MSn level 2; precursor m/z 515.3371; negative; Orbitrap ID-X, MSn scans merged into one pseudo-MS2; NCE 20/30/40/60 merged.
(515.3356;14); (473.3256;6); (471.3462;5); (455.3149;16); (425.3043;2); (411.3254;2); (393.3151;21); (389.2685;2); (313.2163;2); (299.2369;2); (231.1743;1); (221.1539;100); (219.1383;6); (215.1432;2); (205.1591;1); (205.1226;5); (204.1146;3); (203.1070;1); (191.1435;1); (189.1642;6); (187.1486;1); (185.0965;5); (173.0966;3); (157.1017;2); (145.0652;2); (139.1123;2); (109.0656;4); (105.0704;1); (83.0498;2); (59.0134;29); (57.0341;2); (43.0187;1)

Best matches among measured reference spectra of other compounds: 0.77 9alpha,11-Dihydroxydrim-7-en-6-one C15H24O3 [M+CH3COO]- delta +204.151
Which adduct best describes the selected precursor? [M-H]-
State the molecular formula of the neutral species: C31H48O6
Formula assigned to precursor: C31H47O6-
Major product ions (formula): 473.3256 C29H45O5-, 455.3149 C29H43O4-, 393.3151 C28H41O-, 221.1539 C14H21O2-, 219.1383 C14H19O2-, 189.1642 C14H21-, 185.0965 C13H13O-, 59.0134 C2H3O2-
List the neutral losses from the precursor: C2H2O (ketene) to 473.3256, C2H4O2 (acetic acid) to 455.3149
Characteristic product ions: 59.0134 = acetate or sugar cross-ring ion
Rings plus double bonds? 8
Origin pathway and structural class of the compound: Terpenoids / Triterpenoids / Fusidane triterpenoids
Give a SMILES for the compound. CC(=O)OC1CC2(C)C(CC(O)C3C4(C)CCC(O)C(C)C4CCC32C)C1=C(CCC=C(C)C)C(=O)O
Identity: fusidic acid
Which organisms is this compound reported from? Escherichia coli
